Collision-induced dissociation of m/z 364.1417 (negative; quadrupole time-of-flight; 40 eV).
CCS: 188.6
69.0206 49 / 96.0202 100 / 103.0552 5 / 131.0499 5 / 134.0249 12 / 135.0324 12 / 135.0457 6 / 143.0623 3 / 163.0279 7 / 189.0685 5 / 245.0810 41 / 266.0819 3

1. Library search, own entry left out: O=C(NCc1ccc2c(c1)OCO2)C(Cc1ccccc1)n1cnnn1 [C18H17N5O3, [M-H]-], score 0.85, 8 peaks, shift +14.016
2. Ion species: [M-H]-
3. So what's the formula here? C19H19N5O3
4. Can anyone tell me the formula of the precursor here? C19H18N5O3-
5. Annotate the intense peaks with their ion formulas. 135.0457 C8H7O2-; 135.0324 C5H3N4O-; 134.0249 C7H4NO2-; 96.0202 C3H2N3O-; 69.0206 CHN4-
6. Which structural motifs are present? amide; benzene ring
7. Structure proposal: O=C(NCc1ccc2c(c1)OCCO2)C(Cc1ccccc1)n1cnnn1
